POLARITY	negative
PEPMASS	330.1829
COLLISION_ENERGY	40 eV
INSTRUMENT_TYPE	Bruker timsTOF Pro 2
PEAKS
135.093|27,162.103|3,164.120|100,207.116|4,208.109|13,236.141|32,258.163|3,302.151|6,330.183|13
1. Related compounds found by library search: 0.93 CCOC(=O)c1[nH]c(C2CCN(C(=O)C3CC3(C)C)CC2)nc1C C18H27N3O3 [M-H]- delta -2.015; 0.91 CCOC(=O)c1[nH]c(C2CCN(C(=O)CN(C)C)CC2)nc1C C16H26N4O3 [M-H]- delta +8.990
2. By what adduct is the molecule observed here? [M-H]-
3. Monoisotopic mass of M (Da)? 331.1896
4. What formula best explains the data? C18H25N3O3
5. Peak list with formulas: 302.151 C16H20N3O3-, 236.141 C12H18N3O2-, 208.109 C10H14N3O2-, 164.120 C9H14N3-, 135.093 C8H11N2-
6. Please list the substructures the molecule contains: ester; amide; piperidine; imidazole
7. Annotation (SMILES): CCOC(=O)c1[nH]c(C2CCN(C(=O)C3CC=CC3)CC2)nc1C
